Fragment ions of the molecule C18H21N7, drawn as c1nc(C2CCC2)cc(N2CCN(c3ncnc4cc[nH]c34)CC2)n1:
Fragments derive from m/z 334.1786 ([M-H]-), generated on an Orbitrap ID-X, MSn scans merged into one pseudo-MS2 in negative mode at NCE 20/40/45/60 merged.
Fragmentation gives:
high (30-100%)	91.030 [C5H3N2-] 120.057 [C6H6N3-] 148.088 [C8H10N3-] 159.067 [C8H7N4-] 185.083 [C10H9N4-] 334.178 [C18H20N7-]
mid (5-30%)	40.019 [C2H2N-] 116.026 [C6H2N3-]
